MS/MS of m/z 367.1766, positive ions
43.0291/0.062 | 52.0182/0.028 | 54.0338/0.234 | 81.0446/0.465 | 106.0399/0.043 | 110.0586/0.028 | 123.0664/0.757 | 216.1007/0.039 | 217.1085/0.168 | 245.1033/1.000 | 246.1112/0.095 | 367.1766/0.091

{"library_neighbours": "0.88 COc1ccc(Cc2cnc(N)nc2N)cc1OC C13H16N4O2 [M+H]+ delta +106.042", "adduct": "[M+H]+", "formula": "C20H22N4O3", "precursor_ion": "C20H23N4O3+", "fragments": "245.1033 C12H13N4O2+; 217.1085 C11H13N4O+; 123.0664 C5H7N4+", "class": "Anisoles", "smiles": "O(C)c1cc(Cc2cnc(N)nc2N)ccc1OCc1ccc(OC)cc1", "instrument": "Orbitrap ID-X, MSn scans merged into one pseudo-MS2", "collision_energy": "NCE 20/40/45/60 merged"}
